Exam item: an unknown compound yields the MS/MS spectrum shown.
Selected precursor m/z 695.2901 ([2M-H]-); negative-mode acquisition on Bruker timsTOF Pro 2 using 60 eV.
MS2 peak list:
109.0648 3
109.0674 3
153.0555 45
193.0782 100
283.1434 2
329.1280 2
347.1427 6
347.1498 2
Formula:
C18H21FN2O4
Structure, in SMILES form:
O=C(CC1(C(=O)O)CCCC1)Nc1cc(N2CCCC2=O)ccc1F
